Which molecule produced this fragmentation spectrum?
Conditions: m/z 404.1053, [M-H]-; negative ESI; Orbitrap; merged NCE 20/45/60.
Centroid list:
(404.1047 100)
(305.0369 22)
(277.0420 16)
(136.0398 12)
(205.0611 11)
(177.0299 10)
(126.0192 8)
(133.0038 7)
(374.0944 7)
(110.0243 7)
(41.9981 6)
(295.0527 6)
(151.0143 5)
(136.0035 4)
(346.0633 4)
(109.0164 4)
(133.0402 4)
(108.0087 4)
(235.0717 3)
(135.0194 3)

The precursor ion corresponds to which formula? C19H16F2N3O5-
Fragment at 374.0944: C18H14F2N3O4-
Elemental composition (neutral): C19H17F2N3O5
What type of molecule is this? Organoheterocyclic compounds > Pyridines and derivatives > Pyridinecarboxylic acids and derivatives
Which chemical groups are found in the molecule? amide; lactam; benzene ring; pyridine; aryl fluoride
What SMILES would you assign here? CC1COC2Cn3cc(C(=O)NCc4ccc(F)cc4F)c(=O)c(O)c3C(=O)N12
What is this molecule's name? Cabotegravir
